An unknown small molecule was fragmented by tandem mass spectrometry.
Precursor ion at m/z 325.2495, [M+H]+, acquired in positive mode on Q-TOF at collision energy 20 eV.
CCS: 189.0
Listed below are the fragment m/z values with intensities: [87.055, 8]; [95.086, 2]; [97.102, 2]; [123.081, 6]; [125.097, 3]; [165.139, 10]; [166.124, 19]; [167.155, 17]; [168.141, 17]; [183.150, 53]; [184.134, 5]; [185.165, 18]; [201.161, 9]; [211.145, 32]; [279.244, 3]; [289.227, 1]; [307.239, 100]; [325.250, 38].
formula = C18H32N2O3
smiles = CC1CCC(O)(C(=O)NCCNC(=O)CC2CCCCC2)CC1
name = 2-cyclohexyl-N-{2-[(1-hydroxy-4-methylcyclohexyl)formamido]ethyl}acetamide
